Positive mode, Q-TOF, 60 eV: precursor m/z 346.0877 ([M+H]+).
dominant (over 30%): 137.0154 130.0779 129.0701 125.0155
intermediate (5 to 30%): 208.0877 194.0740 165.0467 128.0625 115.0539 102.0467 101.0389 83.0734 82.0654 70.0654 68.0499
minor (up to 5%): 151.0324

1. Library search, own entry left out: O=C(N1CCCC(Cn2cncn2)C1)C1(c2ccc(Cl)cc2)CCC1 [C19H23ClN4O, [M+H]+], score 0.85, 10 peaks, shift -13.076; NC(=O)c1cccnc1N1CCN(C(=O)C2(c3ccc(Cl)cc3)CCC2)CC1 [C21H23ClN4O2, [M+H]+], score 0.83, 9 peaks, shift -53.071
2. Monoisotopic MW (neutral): 345.0802
3. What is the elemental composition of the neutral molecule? C15H20ClNO4S
4. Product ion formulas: 194.0740 C11H13ClN+, 137.0154 C8H6Cl+, 130.0779 C10H10+, 129.0701 C10H9+, 125.0155 C7H6Cl+
5. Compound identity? 2-{2-[4-(4-chlorophenyl)piperidin-1-yl]ethanesulfonyl}acetic acid
6. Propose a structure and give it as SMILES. O=C(O)CS(=O)(=O)CCN1CCC(c2ccc(Cl)cc2)CC1
